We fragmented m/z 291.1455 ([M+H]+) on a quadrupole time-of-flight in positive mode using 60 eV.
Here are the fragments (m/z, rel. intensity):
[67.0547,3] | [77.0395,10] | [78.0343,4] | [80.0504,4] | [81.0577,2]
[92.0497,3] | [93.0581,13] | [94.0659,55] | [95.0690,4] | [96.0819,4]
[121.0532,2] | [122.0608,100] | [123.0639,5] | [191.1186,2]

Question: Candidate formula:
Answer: C14H18N4O3
Question: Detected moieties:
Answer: amide, pyrazole
Question: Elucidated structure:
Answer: c1[nH]ncc1OC1COCC1NC(=O)c1[nH]c(C)cc1C
Question: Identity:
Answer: 3,5-dimethyl-N-[(3S,4S)-4-(1H-pyrazol-4-yloxy)oxolan-3-yl]-1H-pyrrole-2-carboxamide
